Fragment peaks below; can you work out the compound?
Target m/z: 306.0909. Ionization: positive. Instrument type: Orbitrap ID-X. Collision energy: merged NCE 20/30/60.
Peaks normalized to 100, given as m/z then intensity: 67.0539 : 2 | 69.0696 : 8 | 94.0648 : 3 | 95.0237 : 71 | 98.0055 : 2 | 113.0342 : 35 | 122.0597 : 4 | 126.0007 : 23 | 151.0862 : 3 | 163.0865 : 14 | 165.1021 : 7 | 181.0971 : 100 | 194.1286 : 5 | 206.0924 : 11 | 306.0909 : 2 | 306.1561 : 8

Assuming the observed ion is [M+H]+, M is 306.0909 - 1.0073 = 305.0836 Da.
Against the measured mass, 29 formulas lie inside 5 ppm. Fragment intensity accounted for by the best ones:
C14H15N3O3S +0.7 ppm, 100%
C11H16FN3O4S -3.1 ppm, 100%
C8H16N7O2PS +4.1 ppm, 98%
Rather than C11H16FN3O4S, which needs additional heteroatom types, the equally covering C14H15N3O3S is selected (+0.7 ppm, RDBE 9).
Consistent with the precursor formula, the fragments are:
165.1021 C9H13N2O+, loss of C5H3NO2S
163.0865 C9H11N2O+, loss of C5H5NO2S
151.0862 C8H11N2O+, loss of C6H5NO2S
126.0007 C5H4NOS+, loss of C9H12N2O2
95.0237 C4H3N2O+, loss of C10H13NO2S
69.0696 C5H9+, loss of C9H7N3O3S
Fragmentation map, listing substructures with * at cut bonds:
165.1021 *C(=O)c1ccn(C2CCCC2)n1
163.0865 *C(=O)c1ccn(C2CCCC2)n1
95.0237 *C(=O)c1ccn(*)n1
69.0696 *C1CCCC1
These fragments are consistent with 5-(1-cyclopentyl-1H-pyrazole-3-amido)thiophene-3-carboxylic acid, C14H15N3O3S (O=C(O)c1csc(NC(=O)c2ccn(C3CCCC3)n2)c1).
